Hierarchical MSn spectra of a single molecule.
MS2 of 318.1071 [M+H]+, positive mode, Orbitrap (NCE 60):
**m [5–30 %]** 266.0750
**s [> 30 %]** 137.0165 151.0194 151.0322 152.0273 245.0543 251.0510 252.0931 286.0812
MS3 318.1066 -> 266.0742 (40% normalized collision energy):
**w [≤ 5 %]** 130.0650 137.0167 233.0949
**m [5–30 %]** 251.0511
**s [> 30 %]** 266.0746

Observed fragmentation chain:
C16H17FN3OS+ -(CH5FO)-> C15H12N3S+
{"formula": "C16H16FN3OS", "smiles": "COC(C)(CNc1nc2cnccc2s1)c1ccccc1F"}
